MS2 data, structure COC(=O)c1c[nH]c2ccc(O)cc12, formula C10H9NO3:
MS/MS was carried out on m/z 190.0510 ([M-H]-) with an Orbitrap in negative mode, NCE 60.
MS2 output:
mz 131.0368 abund 100 "C8H5NO-"
mz 158.0239 abund 15 "C9H4NO2-"
mz 120.0448 abund 14
mz 130.0291 abund 11 "C8H4NO-"
mz 102.0341 abund 7 "C7H4N-"
mz 90.0342 abund 6
mz 148.0402 abund 4 "C8H6NO2-"
mz 132.0454 abund 4 "C8H6NO-"
mz 114.0344 abund 4 "C8H4N-"
